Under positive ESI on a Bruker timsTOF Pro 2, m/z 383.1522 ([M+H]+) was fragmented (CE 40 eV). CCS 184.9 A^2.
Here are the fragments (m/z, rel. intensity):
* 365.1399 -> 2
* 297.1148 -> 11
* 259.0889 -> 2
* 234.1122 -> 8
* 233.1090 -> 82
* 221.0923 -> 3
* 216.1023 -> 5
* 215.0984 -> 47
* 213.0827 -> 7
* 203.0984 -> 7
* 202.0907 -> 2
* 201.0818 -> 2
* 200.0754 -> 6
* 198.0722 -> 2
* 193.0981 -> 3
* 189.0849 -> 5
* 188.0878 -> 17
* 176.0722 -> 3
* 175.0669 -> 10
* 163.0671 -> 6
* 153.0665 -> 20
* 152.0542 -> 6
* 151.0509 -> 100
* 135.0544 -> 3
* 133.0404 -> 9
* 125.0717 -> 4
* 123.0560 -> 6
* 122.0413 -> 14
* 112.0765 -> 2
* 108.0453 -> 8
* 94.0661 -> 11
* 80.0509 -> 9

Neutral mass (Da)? 382.1441. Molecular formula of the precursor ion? C20H20FN4O3+. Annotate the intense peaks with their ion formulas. 233.1090 C13H14FN2O+, 215.0984 C13H12FN2+, 175.0669 C10H8FN2+. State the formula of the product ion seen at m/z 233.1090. C13H14FN2O+. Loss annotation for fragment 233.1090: C7H6N2O2. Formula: C20H19FN4O3. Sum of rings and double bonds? 13. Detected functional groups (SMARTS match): amide; phenol; benzene ring; pyridine; pyrazole; aryl fluoride. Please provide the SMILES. Oc1cc(CNC(=O)C2CCOC2c2cnn(-c3ccccc3F)c2)ccn1.
